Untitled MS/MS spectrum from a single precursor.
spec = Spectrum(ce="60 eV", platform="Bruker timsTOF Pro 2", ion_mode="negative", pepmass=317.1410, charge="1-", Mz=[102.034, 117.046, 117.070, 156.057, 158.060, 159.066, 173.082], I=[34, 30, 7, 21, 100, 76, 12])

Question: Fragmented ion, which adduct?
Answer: [M-H]-
Question: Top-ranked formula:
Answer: C19H18N4O
Question: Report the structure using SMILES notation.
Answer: Cn1cnnc1-c1ccccc1NC(=O)C1CC1c1ccccc1
